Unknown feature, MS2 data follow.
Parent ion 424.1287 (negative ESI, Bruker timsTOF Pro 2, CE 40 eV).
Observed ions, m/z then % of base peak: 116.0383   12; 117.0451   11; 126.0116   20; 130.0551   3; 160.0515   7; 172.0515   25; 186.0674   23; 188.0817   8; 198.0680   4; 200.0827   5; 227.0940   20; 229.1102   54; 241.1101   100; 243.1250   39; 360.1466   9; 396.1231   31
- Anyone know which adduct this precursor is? [M-H]-
- Determine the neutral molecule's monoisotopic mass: 425.1367
- Ion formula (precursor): C20H19ClN7O2-
- Base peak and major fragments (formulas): 229.1102 C12H13N4O-; 227.0940 C12H11N4O-; 186.0674 C10H8N3O-; 126.0116 C6H5ClN-; 116.0383 C7H4N2-
- Formula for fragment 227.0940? C12H11N4O-
- How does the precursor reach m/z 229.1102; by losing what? C8H6ClN3O
- Which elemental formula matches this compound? C20H20ClN7O2
- Total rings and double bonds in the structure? 14
- What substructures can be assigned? amide; tertiary amine; benzene ring; piperazine; aryl chloride
- Compound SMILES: O=C(CN1CCN(C(=O)c2cccc(-n3cnnn3)c2)CC1)Nc1ccccc1Cl
- Name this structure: N-(2-chlorophenyl)-2-{4-[3-(1H-1,2,3,4-tetrazol-1-yl)benzoyl]piperazin-1-yl}acetamide
